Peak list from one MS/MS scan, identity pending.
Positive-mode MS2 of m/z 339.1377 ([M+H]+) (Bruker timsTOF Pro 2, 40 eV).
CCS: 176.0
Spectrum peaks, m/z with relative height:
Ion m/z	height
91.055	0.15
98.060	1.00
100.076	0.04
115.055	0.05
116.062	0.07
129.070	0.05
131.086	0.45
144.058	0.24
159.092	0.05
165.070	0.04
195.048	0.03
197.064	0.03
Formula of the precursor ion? C16H23N2O4S+. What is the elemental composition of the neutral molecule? C16H22N2O4S. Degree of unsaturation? 7. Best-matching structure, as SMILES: CC1OCCN(S(=O)(=O)c2ccc3c(c2)CCCC3)C1C(N)=O.
